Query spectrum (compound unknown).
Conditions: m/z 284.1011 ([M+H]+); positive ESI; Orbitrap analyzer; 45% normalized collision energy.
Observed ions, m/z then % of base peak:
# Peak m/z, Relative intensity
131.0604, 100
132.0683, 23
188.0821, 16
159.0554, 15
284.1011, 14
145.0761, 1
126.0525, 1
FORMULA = C13H12F3N3O
SMILES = O=C(Cc1c[nH]c2ncccc12)N1CC(C(F)(F)F)C1
